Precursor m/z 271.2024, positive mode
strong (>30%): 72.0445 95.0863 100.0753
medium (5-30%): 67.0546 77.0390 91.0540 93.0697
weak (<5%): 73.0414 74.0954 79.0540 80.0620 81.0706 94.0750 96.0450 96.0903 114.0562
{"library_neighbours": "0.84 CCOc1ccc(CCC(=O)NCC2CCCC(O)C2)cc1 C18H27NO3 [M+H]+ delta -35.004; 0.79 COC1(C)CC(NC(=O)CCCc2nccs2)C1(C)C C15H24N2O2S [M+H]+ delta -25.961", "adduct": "[M+H]+", "candidate_formulas": "C14H26N2O3 (+2.9 ppm), C12H23FN6 (-6.3 ppm), C14H26F4 (-7.2 ppm), C7H23FN8O2 (+8.6 ppm)", "formula": "C14H26N2O3", "smiles": "CCN(CC)C(=O)NC1CCCCCC1C(=O)OC", "instrument": "Bruker timsTOF Pro 2", "collision_energy": "60 eV", "ccs": "162.2"}
